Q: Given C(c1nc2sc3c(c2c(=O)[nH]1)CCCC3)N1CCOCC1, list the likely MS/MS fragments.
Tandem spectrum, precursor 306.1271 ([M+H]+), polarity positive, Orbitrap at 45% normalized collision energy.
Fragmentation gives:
219.0587,100 (C11H11N2OS+)
100.0756,67 (C5H10NO+)
177.0481,27 (C9H9N2S+)
306.1271,7 (C15H20N3O2S+)
202.0320,3 (C11H8NOS+)
